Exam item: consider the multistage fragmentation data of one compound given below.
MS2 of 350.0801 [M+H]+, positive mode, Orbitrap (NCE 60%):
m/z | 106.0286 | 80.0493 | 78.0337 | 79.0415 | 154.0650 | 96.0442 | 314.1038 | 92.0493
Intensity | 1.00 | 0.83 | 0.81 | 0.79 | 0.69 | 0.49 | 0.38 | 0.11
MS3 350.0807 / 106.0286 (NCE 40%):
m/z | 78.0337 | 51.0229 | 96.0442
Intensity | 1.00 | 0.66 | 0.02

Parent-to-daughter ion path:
C18H13ClN5O+, minus C12H9ClN4 gives C6H4NO+
Formula: C18H12ClN5O
Smiles: O=C(Nc1cc2nn(-c3ccccc3)nc2cc1Cl)c1cccnc1
